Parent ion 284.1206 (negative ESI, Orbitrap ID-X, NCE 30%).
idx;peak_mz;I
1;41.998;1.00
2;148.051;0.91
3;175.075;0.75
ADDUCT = [M-H]-
FORMULA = C16H16FN3O
PRECURSOR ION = C16H15FN3O-
FRAGMENTS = 175.075 C9H9N3O-, 148.051 C7H6N3O-, 41.998 CNO-
DIAGNOSTIC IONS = 41.998 = cyanate
SMILES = c1(F)ccc(C2CC2C(=O)NCc2cc(C)ncn2)cc1
